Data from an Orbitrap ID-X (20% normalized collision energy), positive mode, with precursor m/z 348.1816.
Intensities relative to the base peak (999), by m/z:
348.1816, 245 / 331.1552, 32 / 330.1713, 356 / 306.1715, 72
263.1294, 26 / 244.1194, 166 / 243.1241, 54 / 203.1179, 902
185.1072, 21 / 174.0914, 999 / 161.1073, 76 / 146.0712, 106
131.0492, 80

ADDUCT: [M+H]+
NEUTRAL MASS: 347.1746
PRECURSOR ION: C20H22N5O+
FRAGMENTS: 330.1713 C20H20N5+, 244.1194 C12H14N5O+, 203.1179 C12H15N2O+, 174.0914 C11H12NO+, 146.0712 C8H8N3+
NEUTRAL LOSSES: H2O (water) to 330.1713
FORMULA: C20H21N5O
RDBE: 13
GROUPS: lactam; tertiary amine; benzene ring
SMILES: N1CCN(Cc2ncnn2-c2ccccc2)C(c2ccccc2)CC1=O
